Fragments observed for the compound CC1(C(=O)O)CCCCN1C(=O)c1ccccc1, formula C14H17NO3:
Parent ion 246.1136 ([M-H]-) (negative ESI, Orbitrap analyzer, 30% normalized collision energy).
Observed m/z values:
intense [30-100%] | 124.076,200.107,202.123,246.113
moderate [5-30%] | 96.082
